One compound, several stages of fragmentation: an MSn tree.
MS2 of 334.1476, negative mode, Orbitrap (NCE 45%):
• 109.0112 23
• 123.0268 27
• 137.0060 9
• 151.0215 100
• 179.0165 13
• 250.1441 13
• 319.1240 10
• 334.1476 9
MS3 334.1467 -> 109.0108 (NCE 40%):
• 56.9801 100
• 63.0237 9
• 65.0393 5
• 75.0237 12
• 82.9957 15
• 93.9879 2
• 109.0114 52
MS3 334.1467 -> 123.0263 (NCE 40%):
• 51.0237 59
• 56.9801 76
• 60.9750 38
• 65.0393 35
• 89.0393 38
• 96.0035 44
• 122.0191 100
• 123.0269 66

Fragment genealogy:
C18H24NO3S- -(C12H19NO3)-> C6H5S-
Adduct: [M-H]-
Formula: C18H25NO3S
Name: 4-acetyl-1-(2-ethylhexyl)-3-hydroxy-5-(2-thienyl)-1,5-dihydro-2H-pyrrol-2-one
Smiles: CCCCC(CC)CN1C(=O)C(O)=C(C(C)=O)C1c1cccs1
